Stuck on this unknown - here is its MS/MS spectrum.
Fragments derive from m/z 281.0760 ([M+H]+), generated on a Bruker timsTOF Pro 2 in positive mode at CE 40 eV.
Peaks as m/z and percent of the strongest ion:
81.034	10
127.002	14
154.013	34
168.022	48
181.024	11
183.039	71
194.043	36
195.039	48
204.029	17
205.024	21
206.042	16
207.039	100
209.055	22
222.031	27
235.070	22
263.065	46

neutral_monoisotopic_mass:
280.0682
Neutral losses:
C3H6O2 (C3H6O2 (methyl acetate or propionic acid)) to 207.039
Formula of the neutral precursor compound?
C13H13FN2O2S
Functional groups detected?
carboxylic acid, aniline nitrogen, benzene ring, thiazole, aryl fluoride
Compound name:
(1s,3s)-3-[(7-fluoro-1,3-benzothiazol-2-yl)(methyl)amino]cyclobutane-1-carboxylic acid
What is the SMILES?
n1c(N(C)C2CC(C(=O)O)C2)sc2c(F)cccc12
